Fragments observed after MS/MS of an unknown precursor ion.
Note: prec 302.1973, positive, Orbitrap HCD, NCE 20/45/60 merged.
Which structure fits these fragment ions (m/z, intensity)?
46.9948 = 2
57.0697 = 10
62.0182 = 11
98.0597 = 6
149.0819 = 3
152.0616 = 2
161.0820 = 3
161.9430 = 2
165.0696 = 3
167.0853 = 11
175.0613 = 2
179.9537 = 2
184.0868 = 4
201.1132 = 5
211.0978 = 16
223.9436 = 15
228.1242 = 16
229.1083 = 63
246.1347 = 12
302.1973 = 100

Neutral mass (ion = [M+H]+): 302.1973 - 1.0073 = 301.1900 Da.
The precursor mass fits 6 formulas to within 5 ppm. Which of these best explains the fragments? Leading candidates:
C16H31NS2 +0.8 ppm, 19%
C16H23N5O -0.8 ppm, 73%
C8H25ClFN9 -1.7 ppm, 46%
C11H23F4N5 +3.5 ppm, 23%
Second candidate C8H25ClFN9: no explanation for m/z 98.0597. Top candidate C16H23N5O: C5H8NO+.
The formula C16H23N5O best accounts for the observed fragments, at -0.8 ppm and RDBE 8.
Proposed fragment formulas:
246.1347 C12H16N5O+, loss of butene (C4H8)
229.1083 C12H13N4O+, loss of C4H11N
228.1242 C12H14N5+, loss of C4H10O
211.0978 C12H11N4+, loss of C4H13NO
201.1132 C11H13N4+, loss of C5H11NO
98.0597 C5H8NO+, loss of C11H16N4
57.0697 C4H9+, loss of C12H15N5O; butyl cation
Spectrum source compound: C1CC(C(=O)NC(C)(C)C)CN1c1nc2cccnc2n1C, C16H23N5O.
Configuration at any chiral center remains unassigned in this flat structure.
